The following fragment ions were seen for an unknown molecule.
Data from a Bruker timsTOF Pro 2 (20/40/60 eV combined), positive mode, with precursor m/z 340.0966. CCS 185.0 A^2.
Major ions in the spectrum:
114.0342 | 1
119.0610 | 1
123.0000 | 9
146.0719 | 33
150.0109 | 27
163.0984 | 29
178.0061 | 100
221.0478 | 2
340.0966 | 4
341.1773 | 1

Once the [M+H]+ adduct is accounted for, M = 340.0966 - 1.0073 = 339.0893 Da.
Of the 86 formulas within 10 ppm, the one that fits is C17H14ClN5O (+1.9 ppm, RDBE 13).
Interpreting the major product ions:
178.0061 C9H5ClNO+, loss of C8H10N4
163.0984 C8H11N4+, loss of C9H4ClNO
150.0109 C8H5ClN+, loss of C9H10N4O
146.0719 C8H8N3+, loss of C9H7ClN2O
Likely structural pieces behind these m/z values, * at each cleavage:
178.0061 *C(=O)c1c[nH]c2cc(Cl)ccc12
163.0984 *NCCNc1ncccc1C#N
150.0109 *c1c[nH]c2cc(Cl)ccc12
146.0719 *CCNc1ncccc1C#N
Conclusion: 6-chloro-N-{2-[(3-cyanopyridin-2-yl)amino]ethyl}-1H-indole-3-carboxamide, C17H14ClN5O, N#Cc1cccnc1NCCNC(=O)c1c[nH]c2cc(Cl)ccc12.
